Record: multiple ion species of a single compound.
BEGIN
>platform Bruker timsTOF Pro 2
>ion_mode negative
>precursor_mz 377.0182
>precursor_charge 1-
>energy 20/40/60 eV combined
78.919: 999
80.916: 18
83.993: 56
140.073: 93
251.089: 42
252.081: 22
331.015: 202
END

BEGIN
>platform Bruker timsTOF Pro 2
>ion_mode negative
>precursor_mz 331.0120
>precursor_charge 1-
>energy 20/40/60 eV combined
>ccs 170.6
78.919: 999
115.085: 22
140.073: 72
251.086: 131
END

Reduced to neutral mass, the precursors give 332.0200 from 377.0182 as [M+HCOO]-, 332.0193 from 331.0120 as [M-H]-.
formula: C12H17BrN2O2S
fragments: from the [M+HCOO]- precursor, 331.015 C12H16BrN2O2S-; 251.089 C12H15N2O2S-; 140.073 C7H10NO2-; 78.919 Br-
smiles: CC(CO)(NC(=O)NCc1ccc(Br)s1)C1CC1
